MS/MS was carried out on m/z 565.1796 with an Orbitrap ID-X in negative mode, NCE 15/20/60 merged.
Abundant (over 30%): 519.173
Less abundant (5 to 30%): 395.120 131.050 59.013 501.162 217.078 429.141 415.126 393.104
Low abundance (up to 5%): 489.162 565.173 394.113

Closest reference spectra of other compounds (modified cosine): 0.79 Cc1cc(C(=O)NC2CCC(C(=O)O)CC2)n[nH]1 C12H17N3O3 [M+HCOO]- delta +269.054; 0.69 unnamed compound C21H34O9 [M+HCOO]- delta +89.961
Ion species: [M+HCOO]-
Candidate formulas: C26H27F3N2O6 (-1.4 ppm), C29H29FN2O4S (-3.5 ppm), C19H33ClF4N6S2 (-3.6 ppm); 226 CHNOPSFCl formulas within 5 ppm
Molecular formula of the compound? C26H27F3N2O6
Which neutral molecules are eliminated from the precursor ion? CH2O2 (formic acid from the adduct) to 519.173
SMILES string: CC(C)(CO)c1cc2cc(NC(=O)C3(c4ccc5c(c4)OC(F)(F)O5)CC3)c(F)cc2n1CC(O)CO
So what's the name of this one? Tezacaftor
